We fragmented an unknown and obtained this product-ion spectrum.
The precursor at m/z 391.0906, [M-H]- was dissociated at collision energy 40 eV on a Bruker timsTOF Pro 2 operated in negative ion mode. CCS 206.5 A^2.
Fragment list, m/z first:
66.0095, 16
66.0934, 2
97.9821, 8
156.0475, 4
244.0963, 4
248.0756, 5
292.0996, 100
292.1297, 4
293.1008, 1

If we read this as [M-H]-, the neutral should be 391.0906 + 1.0073 = 392.0979 Da.
Of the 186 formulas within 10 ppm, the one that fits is C17H20N4O3S2 (+0.5 ppm, RDBE 10).
Going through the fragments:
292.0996 C15H18NO3S-, loss of C2HN3S
248.0756 C13H14NO2S-, loss of C4H5N3OS
156.0475 C7H10NOS-, loss of C10H9N3O2S
97.9821 C2N3S-, loss of C15H19NO3S
Substructure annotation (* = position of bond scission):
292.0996 *SCC(=O)NC1(c2ccc3c(c2)OCCO3)CCCC1
156.0475 *SCC(=O)NC1(*)CCCC1
97.9821 *c1nnc(N)s1
Solution: 2-[(5-amino-1,3,4-thiadiazol-2-yl)sulfanyl]-N-[1-(2,3-dihydro-1,4-benzodioxin-6-yl)cyclopentyl]acetamide (C17H20N4O3S2), SMILES Nc1nnc(SCC(=O)NC2(c3ccc4c(c3)OCCO4)CCCC2)s1.
